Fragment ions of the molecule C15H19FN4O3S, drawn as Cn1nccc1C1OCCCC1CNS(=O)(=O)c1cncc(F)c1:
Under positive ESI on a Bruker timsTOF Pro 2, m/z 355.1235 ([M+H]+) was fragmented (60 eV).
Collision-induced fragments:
M/Z, int, label
76.019, 14, 
80.050, 3, 
83.061, 5, C4H7N2+
94.065, 6, C6H8N+
95.061, 15, 
96.025, 100, C5H3FN+
97.065, 4, C6H9O+
121.076, 10, C7H9N2+
122.084, 6, C7H10N2+
133.077, 3, 
137.072, 4, 
167.118, 6, 
Collision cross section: 178.2
